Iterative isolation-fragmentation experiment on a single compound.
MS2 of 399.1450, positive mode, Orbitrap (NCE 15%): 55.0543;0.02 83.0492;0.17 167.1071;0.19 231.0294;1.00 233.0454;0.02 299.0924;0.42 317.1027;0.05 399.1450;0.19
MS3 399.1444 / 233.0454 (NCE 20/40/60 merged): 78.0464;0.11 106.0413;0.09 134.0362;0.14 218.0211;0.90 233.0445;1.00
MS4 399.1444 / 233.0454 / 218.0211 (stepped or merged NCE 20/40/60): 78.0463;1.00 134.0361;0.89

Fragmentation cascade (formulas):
C22H23O7+, minus C10H14O2 gives C12H9O5+, minus CH3 gives C11H6O5+
Adduct: [M+H-H2O]+
Formula: C22H24O8
Class: Coumarins and derivatives / Furanocoumarins
Smiles: CC=C(C)C(=O)OC(COc1c2occc2c(OC)c2ccc(=O)oc12)C(C)(C)O
